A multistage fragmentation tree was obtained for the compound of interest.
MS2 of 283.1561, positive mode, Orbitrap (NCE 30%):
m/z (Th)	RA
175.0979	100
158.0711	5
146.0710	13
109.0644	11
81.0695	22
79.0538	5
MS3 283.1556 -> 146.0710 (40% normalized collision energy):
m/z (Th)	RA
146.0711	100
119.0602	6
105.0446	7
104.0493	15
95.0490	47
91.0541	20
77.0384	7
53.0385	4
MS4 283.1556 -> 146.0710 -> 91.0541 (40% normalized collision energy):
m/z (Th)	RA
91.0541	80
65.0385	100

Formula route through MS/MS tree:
C16H19N4O+ -(C8H11NO)-> C8H8N3+ -(CHN3)-> C7H7+
1. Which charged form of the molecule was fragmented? [M+H]+
2. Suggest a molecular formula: C16H18N4O
3. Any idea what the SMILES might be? O=C(NCc1nncn1-c1ccccc1)C1CC12CCC2
